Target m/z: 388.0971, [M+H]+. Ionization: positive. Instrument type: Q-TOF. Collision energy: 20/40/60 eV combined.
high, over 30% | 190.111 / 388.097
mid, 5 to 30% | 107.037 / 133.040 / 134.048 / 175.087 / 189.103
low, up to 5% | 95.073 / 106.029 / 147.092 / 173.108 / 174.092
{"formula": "C18H17N3O5S", "rdbe": "12", "smiles": "n1c(C(C)(C)C)oc2ccc(NS(=O)(=O)c3ccc4[nH]c(=O)oc4c3)cc12"}
